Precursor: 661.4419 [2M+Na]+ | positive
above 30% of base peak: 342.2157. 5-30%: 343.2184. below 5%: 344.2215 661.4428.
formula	C18H29N3O2
fragments	342.2157 C18H29N3NaO2+
instrument	Bruker timsTOF Pro 2
collision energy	stepped 20/40/60 eV
ccs	273.8
